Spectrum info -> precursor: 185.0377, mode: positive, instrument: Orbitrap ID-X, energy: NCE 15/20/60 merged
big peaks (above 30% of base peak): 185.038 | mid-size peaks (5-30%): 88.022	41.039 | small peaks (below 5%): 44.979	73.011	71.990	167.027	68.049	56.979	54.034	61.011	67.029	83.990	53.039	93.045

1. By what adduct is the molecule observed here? [M+H]+
2. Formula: C7H8N2O2S
3. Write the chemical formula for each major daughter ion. 41.039 C3H5+
4. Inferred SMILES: s1cc(C(=O)O)nc1NC1CC1
